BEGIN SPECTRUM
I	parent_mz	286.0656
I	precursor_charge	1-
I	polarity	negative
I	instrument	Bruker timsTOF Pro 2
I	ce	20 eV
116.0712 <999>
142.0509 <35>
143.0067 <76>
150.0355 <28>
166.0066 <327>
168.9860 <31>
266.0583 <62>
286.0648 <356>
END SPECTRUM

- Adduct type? [M-H]-
- Identify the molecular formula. C13H15ClFNO3
- Annotation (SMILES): CC(C)(CNC(=O)Cc1c(F)cccc1Cl)C(=O)O
- Identified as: 3-[2-(2-chloro-6-fluorophenyl)acetamido]-2,2-dimethylpropanoic acid
